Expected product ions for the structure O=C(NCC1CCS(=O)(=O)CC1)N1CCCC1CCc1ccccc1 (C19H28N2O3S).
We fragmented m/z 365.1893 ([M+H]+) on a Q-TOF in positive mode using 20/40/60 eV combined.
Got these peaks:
70.066 6 C4H8N+
81.071 4 C6H9+
91.055 34 C7H7+
98.061 32 C5H8NO+
115.055 4 C9H7+
117.071 19 C9H9+
129.071 4 C10H9+
131.086 5 C10H11+
156.081 3 C11H10N+
157.102 3 C12H13+
176.144 8 C12H18N+
184.113 9 C13H14N+
202.123 100 C13H16NO+
365.190 34 C19H29N2O3S+
CCS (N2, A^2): 183.4
